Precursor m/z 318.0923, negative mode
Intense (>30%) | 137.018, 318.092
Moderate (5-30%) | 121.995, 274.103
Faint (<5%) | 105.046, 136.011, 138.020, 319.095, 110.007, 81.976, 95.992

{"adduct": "[M-H]-", "formula": "C15H17N3O3S", "fragments": "274.103 C14H16N3OS-, 137.018 C6H5N2S-, 121.995 C5H2N2S-", "name": "rac-(3R,4R)-4-cyclopropyl-1-{6-methylimidazo[2,1-b][1,3]thiazole-2-carbonyl}pyrrolidine-3-carboxylic acid", "smiles": "Cc1cn2cc(C(=O)N3CC(C(=O)O)C(C4CC4)C3)sc2n1", "instrument": "Bruker timsTOF Pro 2", "collision_energy": "stepped 20/40/60 eV", "ccs": "179.0"}
